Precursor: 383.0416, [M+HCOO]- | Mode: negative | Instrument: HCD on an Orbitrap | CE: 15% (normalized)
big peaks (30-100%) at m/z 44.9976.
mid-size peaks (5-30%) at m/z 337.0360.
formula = C16H10ClF3N2O
groups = ketone, benzene ring, pyridine, imidazole, trifluoromethyl, aryl chloride
smiles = O=C(c1nc(Cc2ccc(Cl)cc2)n2ccccc12)C(F)(F)F
name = 1-[3-(4-chlorobenzyl)imidazo[1,5-a]pyridin-1-yl]-2,2,2-trifluoroethanone
